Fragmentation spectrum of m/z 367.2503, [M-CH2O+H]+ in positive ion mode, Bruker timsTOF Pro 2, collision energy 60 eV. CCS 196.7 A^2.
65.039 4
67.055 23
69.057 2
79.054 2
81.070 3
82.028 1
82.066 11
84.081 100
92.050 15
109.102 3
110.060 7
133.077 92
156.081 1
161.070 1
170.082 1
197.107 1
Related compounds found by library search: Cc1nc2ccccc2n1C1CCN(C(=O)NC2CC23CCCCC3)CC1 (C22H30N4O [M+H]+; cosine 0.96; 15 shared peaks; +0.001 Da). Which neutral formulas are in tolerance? C23H32N4O2 (+2.7 ppm), C12H32N10O5 (-5.4 ppm), C16H37FN6S2 (+7.8 ppm), C17H37FN4O3S (-8.7 ppm); 44 CHNOPSFCl formulas within 10 ppm. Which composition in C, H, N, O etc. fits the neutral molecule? C23H32N4O2. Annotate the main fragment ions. 133.077 C8H9N2+; 84.081 C5H10N+; 82.066 C5H8N+; 67.055 C5H7+; 65.039 C5H5+. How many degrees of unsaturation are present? 10. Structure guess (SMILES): O=C(CCc1nc(-c2ccccc2)no1)NCC1(N2CCCCC2)CCCCC1.
